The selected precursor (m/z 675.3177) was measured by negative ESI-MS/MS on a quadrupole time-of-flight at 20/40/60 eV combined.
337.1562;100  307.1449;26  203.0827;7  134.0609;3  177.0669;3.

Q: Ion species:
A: [2M-H]-
Q: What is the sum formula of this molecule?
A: C20H22N2O3
Q: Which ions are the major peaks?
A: 337.1562 C20H21N2O3-, 307.1449 C19H19N2O2-, 203.0827 C11H11N2O2-, 134.0609 C8H8NO-
Q: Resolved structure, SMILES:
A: O=C(NC1CC(CO)(c2ccccc2)C1)c1cc(C2CC2)[nH]c(=O)c1
